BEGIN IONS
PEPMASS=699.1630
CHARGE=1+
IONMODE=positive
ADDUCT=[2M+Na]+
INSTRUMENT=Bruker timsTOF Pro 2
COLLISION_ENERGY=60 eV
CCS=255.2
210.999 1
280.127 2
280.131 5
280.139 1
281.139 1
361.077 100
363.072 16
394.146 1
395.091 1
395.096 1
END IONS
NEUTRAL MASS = 338.0871
FORMULA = C14H18N4O2S2
FRAGMENTS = 361.077 C14H18N4NaO2S2+
RDBE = 8
